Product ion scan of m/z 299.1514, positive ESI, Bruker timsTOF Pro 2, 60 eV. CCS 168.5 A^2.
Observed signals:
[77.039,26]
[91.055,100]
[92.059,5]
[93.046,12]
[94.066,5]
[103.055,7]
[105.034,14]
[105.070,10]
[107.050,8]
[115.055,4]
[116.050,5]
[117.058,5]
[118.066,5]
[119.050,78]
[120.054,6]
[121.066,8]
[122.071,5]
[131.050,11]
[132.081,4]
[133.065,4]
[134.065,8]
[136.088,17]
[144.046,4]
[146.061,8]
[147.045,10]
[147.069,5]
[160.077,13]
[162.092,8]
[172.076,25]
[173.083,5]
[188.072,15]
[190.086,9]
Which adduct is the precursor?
[M+H]+
Best-fit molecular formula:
C16H18N4O2
In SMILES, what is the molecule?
Cc1ccnc(NCCN2Cc3ccccc3OCC2=O)n1
So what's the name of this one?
4-{2-[(4-methylpyrimidin-2-yl)amino]ethyl}-2,3,4,5-tetrahydro-1,4-benzoxazepin-3-one
